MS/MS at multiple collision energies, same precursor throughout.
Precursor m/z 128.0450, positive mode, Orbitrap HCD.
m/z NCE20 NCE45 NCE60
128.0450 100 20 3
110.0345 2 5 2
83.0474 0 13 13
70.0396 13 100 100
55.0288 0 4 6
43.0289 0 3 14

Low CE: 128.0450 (C4H6N3O2+) most intense. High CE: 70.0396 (C2H4N3+) most intense.
Question: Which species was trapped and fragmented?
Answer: [M+H]+
Question: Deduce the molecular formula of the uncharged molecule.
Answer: C4H5N3O2
Question: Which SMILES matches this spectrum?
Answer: O=C(O)Cn1cnnc1
